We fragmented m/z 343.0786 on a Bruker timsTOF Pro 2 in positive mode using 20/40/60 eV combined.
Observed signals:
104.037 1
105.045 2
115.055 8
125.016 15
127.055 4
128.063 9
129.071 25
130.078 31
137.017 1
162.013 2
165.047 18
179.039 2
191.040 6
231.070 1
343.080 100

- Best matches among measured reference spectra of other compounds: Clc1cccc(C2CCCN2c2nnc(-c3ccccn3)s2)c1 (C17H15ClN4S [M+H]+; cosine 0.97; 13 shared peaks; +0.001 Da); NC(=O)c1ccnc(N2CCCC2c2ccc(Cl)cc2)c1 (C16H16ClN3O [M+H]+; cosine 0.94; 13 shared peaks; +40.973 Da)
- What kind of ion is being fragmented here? [M+H]+
- What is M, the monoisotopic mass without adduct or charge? 342.0706
- Formula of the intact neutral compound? C17H15ClN4S
- Can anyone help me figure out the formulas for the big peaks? 165.047 C10H10Cl+; 130.078 C10H10+; 129.071 C10H9+; 128.063 C10H8+; 127.055 C10H7+; 125.016 C7H6Cl+; 115.055 C9H7+
- Diagnostic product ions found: 125.016 = chlorobenzyl
- How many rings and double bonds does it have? 12
- Detected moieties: benzene ring; pyridine; pyrrolidine; aryl chloride
- In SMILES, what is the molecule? Clc1ccc(C2CCCN2c2nnc(-c3ccccn3)s2)cc1
